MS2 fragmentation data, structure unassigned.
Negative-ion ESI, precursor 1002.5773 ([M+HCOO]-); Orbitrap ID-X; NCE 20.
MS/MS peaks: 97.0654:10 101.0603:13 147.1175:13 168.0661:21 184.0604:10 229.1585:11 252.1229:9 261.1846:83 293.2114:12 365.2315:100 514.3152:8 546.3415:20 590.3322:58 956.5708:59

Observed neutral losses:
CH2O2 (formic acid from the adduct) to 956.5708
State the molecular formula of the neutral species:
C53H83NO14
What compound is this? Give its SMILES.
OCCOC1CCC(CC(C)C2CC(=O)C(C)C=C(C)C(O)C(OC)C(=O)C(C)CC(C)C=CC=CC=C(C)C(OC)CC3CCC(C)C(O)(O3)C(=O)C(=O)N3CCCCC3C(=O)O2)CC1OC
What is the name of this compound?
001, RAD
